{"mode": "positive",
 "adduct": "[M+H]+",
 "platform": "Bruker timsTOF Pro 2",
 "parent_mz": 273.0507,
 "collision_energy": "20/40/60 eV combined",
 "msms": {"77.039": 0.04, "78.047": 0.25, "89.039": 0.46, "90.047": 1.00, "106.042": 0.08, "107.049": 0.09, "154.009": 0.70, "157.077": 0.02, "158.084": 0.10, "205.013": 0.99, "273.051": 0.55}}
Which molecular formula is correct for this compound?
C11H10F2N2O2S
Can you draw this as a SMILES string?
O=S(=O)(c1ccc(Cn2cccn2)cc1)C(F)F
